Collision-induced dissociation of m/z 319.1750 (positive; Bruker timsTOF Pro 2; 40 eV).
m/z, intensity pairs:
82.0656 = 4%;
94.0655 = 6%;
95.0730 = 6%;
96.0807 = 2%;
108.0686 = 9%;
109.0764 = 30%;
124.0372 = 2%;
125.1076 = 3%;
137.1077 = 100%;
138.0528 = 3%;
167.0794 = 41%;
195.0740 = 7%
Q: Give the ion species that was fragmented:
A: [M+H]+
Q: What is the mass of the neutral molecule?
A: 318.1667
Q: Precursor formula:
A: C14H22F3N4O+
Q: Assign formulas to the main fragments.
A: 195.0740 C7H10F3N2O+, 167.0794 C6H10F3N2+, 137.1077 C8H13N2+, 109.0764 C6H9N2+, 108.0686 C6H8N2+
Q: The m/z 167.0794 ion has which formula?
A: C6H10F3N2+
Q: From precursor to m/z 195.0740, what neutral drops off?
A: C7H12N2
Q: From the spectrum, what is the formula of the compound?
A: C14H21F3N4O
Q: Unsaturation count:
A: 5
Q: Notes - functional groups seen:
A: lactam; tertiary amine; piperazine; pyrazole; trifluoromethyl
Q: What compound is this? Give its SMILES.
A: CCn1nc(C)c(CN2CCN(CC(F)(F)F)C(=O)C2)c1C
